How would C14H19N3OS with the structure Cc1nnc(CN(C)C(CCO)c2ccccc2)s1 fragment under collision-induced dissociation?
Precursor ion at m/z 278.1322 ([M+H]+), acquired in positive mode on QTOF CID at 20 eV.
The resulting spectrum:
- Tall (>30%): 144.0601 [C5H10N3S+]; 178.1233 [C11H16NO+]; 101.0175 [C3H5N2S+]; 91.0550 [C7H7+]
- Medium (5-30%): 105.0705 [C8H9+]; 135.0818 [C9H11O+]; 117.0706 [C9H9+]
- Short (<5%): 278.1323 [C14H20N3OS+]
